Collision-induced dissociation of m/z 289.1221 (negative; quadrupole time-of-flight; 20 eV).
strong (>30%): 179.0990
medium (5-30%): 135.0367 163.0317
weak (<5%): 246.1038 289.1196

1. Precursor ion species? [M-H]-
2. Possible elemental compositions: C13H15FN6O (+0.8 ppm), C13H23FN2S2 (+2.4 ppm), C12H19FN2O5 (+5.4 ppm), C15H24ClFS (+7.8 ppm), C15H18N2O4 (+9.4 ppm); 29 CHNOPSFCl formulas within 10 ppm
3. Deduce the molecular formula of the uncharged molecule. C13H15FN6O
4. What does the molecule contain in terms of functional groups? amide, aniline nitrogen, benzene ring, aryl fluoride
5. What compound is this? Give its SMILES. CN1CCCN(C(=O)Cn2cnnn2)c2ccc(F)cc21
